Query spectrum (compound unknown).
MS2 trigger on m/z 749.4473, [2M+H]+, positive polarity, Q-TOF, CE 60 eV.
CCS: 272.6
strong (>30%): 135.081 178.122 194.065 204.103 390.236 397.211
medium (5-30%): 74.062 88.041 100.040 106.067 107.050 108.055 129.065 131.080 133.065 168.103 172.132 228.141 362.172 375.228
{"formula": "C21H30N2O4", "smiles": "c1cc(C2CC2NC(=O)N2CCOC3(CCOCC3)CC2)ccc1OCC"}
